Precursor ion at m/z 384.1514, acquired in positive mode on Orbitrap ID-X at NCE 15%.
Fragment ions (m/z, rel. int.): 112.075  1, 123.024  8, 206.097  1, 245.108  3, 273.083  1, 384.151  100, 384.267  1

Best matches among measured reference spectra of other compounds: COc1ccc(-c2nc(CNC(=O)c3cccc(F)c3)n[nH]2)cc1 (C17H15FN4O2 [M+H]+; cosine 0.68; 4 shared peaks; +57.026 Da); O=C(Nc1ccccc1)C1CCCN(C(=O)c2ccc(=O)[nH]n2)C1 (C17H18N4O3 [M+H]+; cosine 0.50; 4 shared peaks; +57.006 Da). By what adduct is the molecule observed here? [M+H]+. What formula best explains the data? C21H19F2N3O2. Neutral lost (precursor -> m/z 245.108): C7H6FNO. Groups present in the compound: amide, benzene ring, piperidine, aryl fluoride. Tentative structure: C1CCC(c2nnc(Cc3ccc(F)cc3)o2)CN1C(=O)c1ccc(F)cc1.
